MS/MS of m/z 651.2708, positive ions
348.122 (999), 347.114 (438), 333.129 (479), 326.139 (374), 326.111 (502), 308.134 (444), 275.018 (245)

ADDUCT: [2M+H]+
FORMULA: C19H19NO4
FRAGMENTS: 326.139 C19H20NO4+
INSTRUMENT: Bruker timsTOF Pro 2
COLLISION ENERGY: 40 eV
CCS: 235.0
